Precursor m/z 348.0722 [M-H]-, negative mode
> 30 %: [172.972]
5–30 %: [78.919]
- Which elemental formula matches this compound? C16H20BrN3O
- Characteristic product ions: 78.919 = bromide
- Please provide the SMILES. Cc1ccc(NC(=O)CC(C)n2nc(C)c(Br)c2C)cc1
- Instrument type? Bruker timsTOF Pro 2
- Energy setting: 40 eV
- Collision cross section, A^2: 184.0
